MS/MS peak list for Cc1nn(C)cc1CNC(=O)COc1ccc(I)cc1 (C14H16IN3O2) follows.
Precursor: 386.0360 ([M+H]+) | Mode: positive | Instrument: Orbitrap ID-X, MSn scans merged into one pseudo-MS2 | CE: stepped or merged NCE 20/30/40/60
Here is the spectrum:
42.0338 <31> = C2H4N+,
53.0259 <4> = C3H3N+,
68.0493 <34>,
97.0758 <18> = C5H9N2+,
109.0758 <100> = C6H9N2+,
110.0710 <6> = C5H8N3+,
124.0866 <9> = C6H10N3+,
386.0357 <9> = C14H17IN3O2+
